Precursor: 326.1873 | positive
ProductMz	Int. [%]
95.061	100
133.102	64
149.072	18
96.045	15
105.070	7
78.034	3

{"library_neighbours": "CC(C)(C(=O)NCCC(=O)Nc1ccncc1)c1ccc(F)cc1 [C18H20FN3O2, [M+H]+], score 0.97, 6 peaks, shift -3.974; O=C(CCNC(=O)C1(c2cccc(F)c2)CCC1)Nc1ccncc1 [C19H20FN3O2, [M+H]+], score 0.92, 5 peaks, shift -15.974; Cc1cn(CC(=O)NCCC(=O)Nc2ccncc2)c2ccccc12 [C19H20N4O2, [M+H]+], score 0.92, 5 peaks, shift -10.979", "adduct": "[M+H]+", "formula": "C19H23N3O2", "fragments": "149.072 C8H9N2O+; 133.102 C10H13+; 96.045 C5H6NO+; 95.061 C5H7N2+", "name": "2-methyl-2-(4-methylphenyl)-N-{2-[(pyridin-4-yl)carbamoyl]ethyl}propanamide", "smiles": "Cc1ccc(C(C)(C)C(=O)NCCC(=O)Nc2ccncc2)cc1", "instrument": "Bruker timsTOF Pro 2", "collision_energy": "40 eV", "ccs": "186.0"}
